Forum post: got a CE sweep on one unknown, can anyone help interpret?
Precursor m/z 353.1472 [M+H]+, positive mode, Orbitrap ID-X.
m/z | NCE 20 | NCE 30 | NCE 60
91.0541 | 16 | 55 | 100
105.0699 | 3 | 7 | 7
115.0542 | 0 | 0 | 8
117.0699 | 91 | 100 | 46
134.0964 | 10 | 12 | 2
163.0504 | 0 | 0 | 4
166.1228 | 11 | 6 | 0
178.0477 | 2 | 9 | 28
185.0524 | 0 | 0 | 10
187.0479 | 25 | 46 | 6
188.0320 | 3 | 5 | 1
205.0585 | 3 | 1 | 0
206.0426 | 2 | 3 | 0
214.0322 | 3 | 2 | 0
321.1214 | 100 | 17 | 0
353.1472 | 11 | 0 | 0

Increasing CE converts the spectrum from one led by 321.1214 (C17H16F3N2O+) to one led by 91.0541 (C7H7+).
From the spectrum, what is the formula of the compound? C18H19F3N2O2. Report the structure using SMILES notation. COCC(Cc1ccccc1)NC(=O)Cc1cccc(C(F)(F)F)n1.
